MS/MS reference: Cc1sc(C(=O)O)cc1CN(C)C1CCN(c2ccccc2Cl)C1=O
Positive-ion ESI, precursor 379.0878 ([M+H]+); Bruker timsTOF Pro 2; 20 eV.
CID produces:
strong (>30%): 155.017
medium (5-30%): 223.064 225.079 379.089
weak (<5%): 237.079 361.077
Ion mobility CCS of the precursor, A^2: 189.2
